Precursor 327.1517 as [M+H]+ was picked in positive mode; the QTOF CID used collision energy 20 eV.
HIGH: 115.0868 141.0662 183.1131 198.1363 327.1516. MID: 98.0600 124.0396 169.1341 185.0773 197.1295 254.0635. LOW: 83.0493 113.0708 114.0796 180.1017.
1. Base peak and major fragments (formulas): 198.1363 C10H18N2O2+, 185.0773 C10H11F2O+, 183.1131 C9H15N2O2+, 169.1341 C9H17N2O+, 141.0662 C6H9N2O2+, 124.0396 C6H6NO2+, 115.0868 C5H11N2O+, 98.0600 C5H8NO+
2. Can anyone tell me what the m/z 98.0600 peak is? C5H8NO+
3. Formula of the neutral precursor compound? C16H20F2N2O3
4. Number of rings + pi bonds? 7
5. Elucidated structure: CC(C)C(Oc1ccc(F)cc1F)C(=O)N1CCC(C(N)=O)C1
